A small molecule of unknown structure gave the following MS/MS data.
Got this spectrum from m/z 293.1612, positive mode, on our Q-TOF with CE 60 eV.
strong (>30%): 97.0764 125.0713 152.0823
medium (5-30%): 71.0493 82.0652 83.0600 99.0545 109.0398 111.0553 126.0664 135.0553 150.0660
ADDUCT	[M+H]+
NEUTRAL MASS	292.1535
PRECURSOR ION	C14H21N4O3+
FRAGMENTS	152.0823 C7H10N3O+; 135.0553 C7H7N2O+; 126.0664 C5H8N3O+; 125.0713 C6H9N2O+; 109.0398 C5H5N2O+; 97.0764 C5H9N2+; 83.0600 C4H7N2+; 71.0493 C4H7O+
FORMULA	C14H20N4O3
RDBE	7
GROUPS	amide, methoxy, aniline nitrogen, piperazine
SMILES	COC1CC1C(=O)N1CCN(c2nccn(C)c2=O)CC1
